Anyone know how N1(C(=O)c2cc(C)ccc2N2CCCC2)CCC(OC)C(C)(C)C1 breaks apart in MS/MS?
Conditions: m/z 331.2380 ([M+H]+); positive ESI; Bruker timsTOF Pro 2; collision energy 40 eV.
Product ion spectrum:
```
128.0627 = 25 <C10H8+>
143.0860 = 40 <C11H11+>
153.0699 = 20
154.0660 = 48 <C11H8N+>
155.0733 = 186 <C11H9N+>
170.0969 = 607 <C12H12N+>
188.1077 = 999 <C12H14NO+>
```
Ion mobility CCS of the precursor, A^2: 182.5
